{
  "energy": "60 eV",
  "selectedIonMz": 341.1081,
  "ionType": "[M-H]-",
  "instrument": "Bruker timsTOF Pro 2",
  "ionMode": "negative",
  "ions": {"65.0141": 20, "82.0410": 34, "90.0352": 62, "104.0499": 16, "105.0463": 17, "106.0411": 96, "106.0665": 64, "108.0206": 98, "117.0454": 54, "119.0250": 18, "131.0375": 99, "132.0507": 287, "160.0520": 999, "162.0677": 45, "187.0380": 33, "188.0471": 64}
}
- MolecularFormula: C17H18N4O2S
- Annotated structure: c1(CC(=O)NC2CCCc3sccc32)c(C)[nH]c2ccnn2c1=O
